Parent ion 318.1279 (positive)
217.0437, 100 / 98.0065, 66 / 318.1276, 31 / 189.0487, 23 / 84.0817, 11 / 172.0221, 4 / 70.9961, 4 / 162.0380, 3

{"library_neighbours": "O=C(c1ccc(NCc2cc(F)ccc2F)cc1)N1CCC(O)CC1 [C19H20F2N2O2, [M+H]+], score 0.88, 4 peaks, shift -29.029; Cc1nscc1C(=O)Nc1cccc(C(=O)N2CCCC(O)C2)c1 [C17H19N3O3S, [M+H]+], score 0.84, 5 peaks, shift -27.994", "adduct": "[M+H]+", "formula": "C16H19N3O2S", "diagnostic_ions": "84.0817 = tetrahydropyridinium (piperidine type)", "rdbe": "9", "smiles": "O=C(c1cccc(NCc2cnsc2)c1)N1CCCC(O)C1", "instrument": "Bruker timsTOF Pro 2", "collision_energy": "20/40/60 eV combined", "ccs": "170.9"}
